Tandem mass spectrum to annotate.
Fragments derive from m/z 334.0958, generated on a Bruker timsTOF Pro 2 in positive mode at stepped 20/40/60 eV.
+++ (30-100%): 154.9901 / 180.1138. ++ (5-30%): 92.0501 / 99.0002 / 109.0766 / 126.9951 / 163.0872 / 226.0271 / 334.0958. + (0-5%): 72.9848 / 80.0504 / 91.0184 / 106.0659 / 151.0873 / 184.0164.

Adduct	[M+H]+
Formula	C16H16ClN3O3
Groups	amide; phenol; benzene ring; pyridine; aryl chloride
Smiles	O=C(CCNC(=O)c1ccc(O)c(Cl)c1)NCc1cccnc1
